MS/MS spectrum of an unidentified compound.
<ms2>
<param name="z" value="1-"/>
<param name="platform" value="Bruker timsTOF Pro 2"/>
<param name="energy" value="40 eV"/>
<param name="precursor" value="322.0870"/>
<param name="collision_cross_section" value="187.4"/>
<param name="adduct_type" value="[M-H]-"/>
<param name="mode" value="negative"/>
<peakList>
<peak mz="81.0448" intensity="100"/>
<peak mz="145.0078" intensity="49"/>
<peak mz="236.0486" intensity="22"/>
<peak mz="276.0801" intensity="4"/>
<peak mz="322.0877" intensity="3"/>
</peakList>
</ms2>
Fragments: 236.0486 C10H10N3O2S-; 145.0078 C4H5N2O2S-; 81.0448 C4H5N2-
Formula: C14H17N3O4S
Smiles: Cn1ccc(S(=O)(=O)Nc2ccc(C(C)(C)C(=O)O)cc2)n1
